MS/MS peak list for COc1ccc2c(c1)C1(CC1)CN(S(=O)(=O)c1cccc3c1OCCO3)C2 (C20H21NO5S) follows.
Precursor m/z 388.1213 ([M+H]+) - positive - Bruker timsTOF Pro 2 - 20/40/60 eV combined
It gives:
(107.014,373) C6H3O2+|(115.055,161) C9H7+|(135.045,239) C8H7O2+|(141.071,121) C11H9+|(158.073,563) C11H10O+
(160.077,269) C10H10NO+|(161.085,97) C10H11NO+|(173.096,999) C12H13O+|(188.108,271) C12H14NO+|(199.006,232) C8H7O4S+
(228.033,188) C9H10NO4S+|(388.121,231) C20H22NO5S+
Ion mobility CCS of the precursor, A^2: 184.3
